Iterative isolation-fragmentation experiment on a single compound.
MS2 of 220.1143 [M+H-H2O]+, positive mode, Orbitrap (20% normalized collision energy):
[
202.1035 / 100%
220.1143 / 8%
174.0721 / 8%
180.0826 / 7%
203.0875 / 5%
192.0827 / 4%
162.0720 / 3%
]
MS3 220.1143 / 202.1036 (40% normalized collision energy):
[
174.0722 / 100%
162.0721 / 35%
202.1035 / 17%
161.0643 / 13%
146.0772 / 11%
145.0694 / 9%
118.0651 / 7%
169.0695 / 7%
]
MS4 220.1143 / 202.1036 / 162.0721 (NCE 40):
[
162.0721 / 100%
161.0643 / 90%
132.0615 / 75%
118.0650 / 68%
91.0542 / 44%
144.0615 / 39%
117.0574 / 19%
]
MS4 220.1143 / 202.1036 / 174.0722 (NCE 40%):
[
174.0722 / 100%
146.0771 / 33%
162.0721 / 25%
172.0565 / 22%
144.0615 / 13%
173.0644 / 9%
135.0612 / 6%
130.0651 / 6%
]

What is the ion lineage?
C11H15BNO3+, minus H2O gives C11H13BNO2+, minus C3H4 gives C8H9BNO2+
C11H15BNO3+, minus H2O gives C11H13BNO2+, minus C2H4 gives C9H9BNO2+
Formula: C11H16BNO4
Class: Benzenoids / Phenol ethers
Smiles: NCC1OB(O)c2c(OCCCO)cccc21
Name: Epetraborole
